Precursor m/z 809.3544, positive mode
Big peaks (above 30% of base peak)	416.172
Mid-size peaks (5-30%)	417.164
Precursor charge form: [2M+Na]+. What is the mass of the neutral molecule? 393.1819. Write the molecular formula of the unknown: C20H28ClN3O3. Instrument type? Bruker timsTOF Pro 2. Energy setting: 60 eV. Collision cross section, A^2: 279.3.
